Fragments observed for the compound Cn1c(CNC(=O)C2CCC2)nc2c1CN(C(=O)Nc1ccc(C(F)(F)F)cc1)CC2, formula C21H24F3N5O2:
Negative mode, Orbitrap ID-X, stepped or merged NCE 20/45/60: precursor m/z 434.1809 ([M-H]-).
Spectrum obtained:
Product m/z: 41.9981 98.0606 117.0456 133.0639 134.0715 148.0876 160.0375 166.0103 186.0165 218.1285 245.1405 247.1563 277.0828 434.1816
RelativeIntensity: 34 47 5 29 5 54 18 4 28 4 6 7 4 100
